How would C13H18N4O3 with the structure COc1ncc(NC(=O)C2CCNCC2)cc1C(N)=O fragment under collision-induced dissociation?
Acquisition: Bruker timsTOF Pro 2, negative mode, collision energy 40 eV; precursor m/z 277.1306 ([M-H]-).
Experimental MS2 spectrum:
strong (>30%): 135.020 [C6H3N2O2-] 178.026 [C7H4N3O3-]
medium (5-30%): 151.039
CCS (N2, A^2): 171.8
